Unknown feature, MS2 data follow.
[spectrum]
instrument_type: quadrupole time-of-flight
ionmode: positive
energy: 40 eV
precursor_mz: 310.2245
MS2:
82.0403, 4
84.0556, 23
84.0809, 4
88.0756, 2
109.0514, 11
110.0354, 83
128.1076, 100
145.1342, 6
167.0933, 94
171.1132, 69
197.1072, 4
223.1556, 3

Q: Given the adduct [M+H]+, what is the neutral mass? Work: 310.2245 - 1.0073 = 309.2172 Da.
The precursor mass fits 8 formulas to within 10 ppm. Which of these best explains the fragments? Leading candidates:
C15H27N5O2 +2.4 ppm, 99%
C13H32N3O3P -2.9 ppm, 55%
C10H28ClN9 +5.2 ppm, 71%
C10H25F2N9 -9.3 ppm, 33%
C15H27N5O2 explains m/z 171.1132 as C8H15N2O2+, a fragment for which C10H28ClN9 has no subformula.
Fragment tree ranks C15H27N5O2 first (+2.4 ppm, RDBE 5).
MS2 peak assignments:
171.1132 C8H15N2O2+, loss of C7H13N3
167.0933 C7H11N4O+, loss of C8H17NO
145.1342 C7H17N2O+, loss of C8H11N3O
128.1076 C7H14NO+, loss of C8H14N4O
110.0354 C4H4N3O+, loss of C11H24N2O
109.0514 C4H5N4+, loss of C11H23NO2
84.0809 C5H10N+, loss of C10H18N4O2
84.0556 C3H6N3+, loss of C12H22N2O2
82.0403 C3H4N3+, loss of C12H24N2O2
Record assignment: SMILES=CC(CN1CCOCC1)NC(=O)Nc1ccnn1C(C)(C)C; formula=C15H27N5O2
